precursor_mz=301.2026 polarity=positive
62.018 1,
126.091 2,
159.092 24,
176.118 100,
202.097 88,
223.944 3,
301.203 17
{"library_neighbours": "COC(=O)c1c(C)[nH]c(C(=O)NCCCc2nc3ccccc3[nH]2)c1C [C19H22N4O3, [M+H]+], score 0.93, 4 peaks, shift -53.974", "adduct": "[M+H]+", "neutral_mass": "300.1950", "formula": "C17H24N4O", "fragments": "202.097 C11H12N3O+; 176.118 C10H14N3+; 159.092 C10H11N2+", "smiles": "Cc1ccc2c(c1)nc(CNC(=O)NCC1CCCC1)n2C", "instrument": "Orbitrap ID-X", "collision_energy": "NCE 20%"}
